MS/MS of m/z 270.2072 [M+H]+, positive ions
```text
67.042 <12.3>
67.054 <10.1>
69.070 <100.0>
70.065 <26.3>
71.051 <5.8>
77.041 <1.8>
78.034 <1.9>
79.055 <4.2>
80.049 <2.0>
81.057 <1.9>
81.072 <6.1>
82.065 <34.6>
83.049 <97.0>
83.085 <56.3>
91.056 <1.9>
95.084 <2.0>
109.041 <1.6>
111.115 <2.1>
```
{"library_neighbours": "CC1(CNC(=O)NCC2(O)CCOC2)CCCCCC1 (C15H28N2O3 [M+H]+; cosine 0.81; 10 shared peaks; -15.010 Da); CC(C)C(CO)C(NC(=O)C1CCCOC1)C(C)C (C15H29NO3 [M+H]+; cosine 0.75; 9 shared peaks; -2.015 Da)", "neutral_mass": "269.1991", "formula": "C15H27NO3", "groups": "amide; alcohol", "smiles": "CC1(C)CCCC(CC(=O)NCC2(O)CCOC2)C1", "name": "2-(3,3-dimethylcyclohexyl)-N-[(3-hydroxyoxolan-3-yl)methyl]acetamide", "instrument": "Bruker timsTOF Pro 2", "collision_energy": "60 eV", "ccs": "169.1"}
